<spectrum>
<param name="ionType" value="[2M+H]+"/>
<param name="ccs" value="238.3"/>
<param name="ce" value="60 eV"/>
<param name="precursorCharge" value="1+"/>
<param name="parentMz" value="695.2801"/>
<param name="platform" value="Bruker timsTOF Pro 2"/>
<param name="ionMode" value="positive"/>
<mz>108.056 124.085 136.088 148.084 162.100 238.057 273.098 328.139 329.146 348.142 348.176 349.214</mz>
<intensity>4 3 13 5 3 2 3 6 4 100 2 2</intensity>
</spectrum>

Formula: C17H16F3N5
Smiles: N#Cc1ccc(N2CCCN(c3cccnn3)CC2)cc1C(F)(F)F
Name: 4-[4-(pyridazin-3-yl)-1,4-diazepan-1-yl]-2-(trifluoromethyl)benzonitrile
